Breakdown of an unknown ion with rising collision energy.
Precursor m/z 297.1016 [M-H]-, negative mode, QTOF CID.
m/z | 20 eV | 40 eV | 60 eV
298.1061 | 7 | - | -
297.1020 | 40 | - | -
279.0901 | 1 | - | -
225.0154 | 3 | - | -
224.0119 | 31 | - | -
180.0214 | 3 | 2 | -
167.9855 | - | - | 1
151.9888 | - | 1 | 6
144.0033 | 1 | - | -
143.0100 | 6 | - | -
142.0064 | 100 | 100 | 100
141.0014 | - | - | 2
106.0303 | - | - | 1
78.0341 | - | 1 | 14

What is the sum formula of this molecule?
C14H19ClN2O3
Translate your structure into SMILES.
O=C(CCC(=O)N(CC)CC)Nc1cccc(Cl)c1O
